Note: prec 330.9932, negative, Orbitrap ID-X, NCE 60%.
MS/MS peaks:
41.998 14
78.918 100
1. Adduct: [M-H]-
2. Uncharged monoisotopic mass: 332.0008
3. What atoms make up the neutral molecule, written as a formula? C11H13BrN2O5
4. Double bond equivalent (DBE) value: 6
5. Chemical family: Nucleosides, nucleotides, and analogues > Pyrimidine nucleosides > Pyrimidine 2-deoxyribonucleosides
6. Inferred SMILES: O=c1[nH]c(=O)n(C2CC(O)C(CO)O2)cc1C=CBr
7. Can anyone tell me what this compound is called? Brivudine
